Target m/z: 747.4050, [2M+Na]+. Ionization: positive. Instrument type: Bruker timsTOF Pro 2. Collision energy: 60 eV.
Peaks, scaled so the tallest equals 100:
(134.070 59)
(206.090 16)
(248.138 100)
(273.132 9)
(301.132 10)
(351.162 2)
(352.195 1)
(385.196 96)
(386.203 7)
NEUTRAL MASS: 362.2066
PRECURSOR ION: C34H52N12NaO6+
FRAGMENTS: 385.196 C17H26N6NaO3+, 273.132 C12H18N4NaO2+, 248.138 C11H19N3NaO2+, 206.090 C8H13N3NaO2+, 134.070 C7H8N3+
FORMULA: C17H26N6O3
RDBE: 8
GROUPS: urea; pyrazole
SMILES: Cc1cc(NC(=O)NC(c2nc(C(C)C)no2)C2CCOCC2)nn1C
